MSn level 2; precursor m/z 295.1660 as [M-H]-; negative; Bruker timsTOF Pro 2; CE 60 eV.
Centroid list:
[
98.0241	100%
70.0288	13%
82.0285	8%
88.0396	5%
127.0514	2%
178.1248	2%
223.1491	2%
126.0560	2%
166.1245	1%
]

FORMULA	C15H24N2O4
SMILES	O=C(O)CCNC(=O)C1CC(=O)N(C2CCCCCC2)C1
